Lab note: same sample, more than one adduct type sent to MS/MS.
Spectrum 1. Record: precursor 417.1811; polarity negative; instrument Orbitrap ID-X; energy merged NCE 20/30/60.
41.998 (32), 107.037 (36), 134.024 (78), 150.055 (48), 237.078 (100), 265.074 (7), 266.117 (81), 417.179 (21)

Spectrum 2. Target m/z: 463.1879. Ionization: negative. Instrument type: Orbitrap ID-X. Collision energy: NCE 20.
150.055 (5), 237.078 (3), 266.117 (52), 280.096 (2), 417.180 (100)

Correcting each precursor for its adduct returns 418.1884 from 417.1811 as [M-H]-; 418.1897 from 463.1879 as [M+HCOO]-.
Proposed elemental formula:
C25H26N2O4
Fragment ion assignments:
from the [M-H]- precursor, 266.117 C17H16NO2-, 237.078 C15H11NO2-, 150.055 C8H8NO2-, 134.024 C7H4NO2-, 107.037 C6H5NO-
Can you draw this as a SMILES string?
CCOc1ccc(NC(=O)C(Cc2ccccc2)NC(=O)c2ccc(OC)cc2)cc1
